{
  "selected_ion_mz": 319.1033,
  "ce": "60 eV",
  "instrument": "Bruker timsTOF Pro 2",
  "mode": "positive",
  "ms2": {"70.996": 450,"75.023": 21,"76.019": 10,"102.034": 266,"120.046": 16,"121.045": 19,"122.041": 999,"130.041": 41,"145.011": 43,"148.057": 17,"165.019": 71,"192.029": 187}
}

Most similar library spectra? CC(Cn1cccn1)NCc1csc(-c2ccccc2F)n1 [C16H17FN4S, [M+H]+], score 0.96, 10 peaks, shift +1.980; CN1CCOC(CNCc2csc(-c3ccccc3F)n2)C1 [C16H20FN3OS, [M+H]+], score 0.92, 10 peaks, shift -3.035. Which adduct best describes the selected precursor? [M+H]+. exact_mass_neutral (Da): 318.0951. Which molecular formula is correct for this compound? C15H15FN4OS. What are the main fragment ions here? 192.029 C10H7FNS+; 145.011 C9H5S+. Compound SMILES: c1(F)ccccc1-c1nc(CN(C)Cc2noc(C)n2)cs1.
